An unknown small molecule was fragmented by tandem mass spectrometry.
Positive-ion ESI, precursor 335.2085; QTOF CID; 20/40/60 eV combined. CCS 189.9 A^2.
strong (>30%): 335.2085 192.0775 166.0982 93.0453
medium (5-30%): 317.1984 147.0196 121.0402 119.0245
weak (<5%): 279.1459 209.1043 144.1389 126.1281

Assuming [M+H]+, subtracting the adduct gives 335.2085 - 1.0073 = 334.2012 Da for the neutral.
Within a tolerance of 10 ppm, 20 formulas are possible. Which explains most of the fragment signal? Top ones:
C10H26N10OS +0.1 ppm, 60%
C17H26N4O3 +2.2 ppm, 100%
C11H27N8O2P +5.3 ppm, 61%
C17H26N4O3 is favoured by the fragmentation data (+2.2 ppm; RDBE 7).
Working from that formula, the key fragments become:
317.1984 C17H25N4O2+, loss of water (H2O)
209.1043 C9H13N4O2+, loss of C8H14O
192.0775 C9H10N3O2+, loss of C8H17NO
166.0982 C8H12N3O+, loss of C9H15NO2
147.0196 C7H3N2O2+, loss of C10H24N2O
144.1389 C8H18NO+, loss of C9H9N3O2
121.0402 C6H5N2O+, loss of C11H22N2O2
119.0245 C6H3N2O+, loss of C11H24N2O2
93.0453 C5H5N2+, loss of C12H22N2O3
The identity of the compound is c1(NC(=O)NC2CC(C)(C)OC2(C)C)ccnc(C(=O)N(C)C)c1, formula C17H26N4O3.
This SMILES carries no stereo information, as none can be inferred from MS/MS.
